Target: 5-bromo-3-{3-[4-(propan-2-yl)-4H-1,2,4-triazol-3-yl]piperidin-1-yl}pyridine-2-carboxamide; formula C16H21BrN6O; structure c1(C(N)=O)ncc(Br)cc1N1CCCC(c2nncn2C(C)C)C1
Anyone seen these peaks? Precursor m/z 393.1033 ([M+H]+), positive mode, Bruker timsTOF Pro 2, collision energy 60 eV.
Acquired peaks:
{"Mz": [96.055, 120.056, 122.071, 131.061, 132.068, 168.068, 169.960, 184.971, 208.971, 212.986, 224.985, 236.091, 246.989, 264.997, 278.002, 316.019],
 "abundance": [100, 25, 85, 22, 14, 47, 13, 15, 39, 16, 17, 14, 60, 73, 18, 15],
 "ann": ["C4H6N3+", "C6H6N3+", "C6H8N3+", "C8H7N2+", "C8H8N2+", "", "", "C6H6BrN2+", "C8H6BrN2+", "", "", "", "C11H8BrN2+", "C11H10BrN2O+", "", "C13H11BrN5+"]}
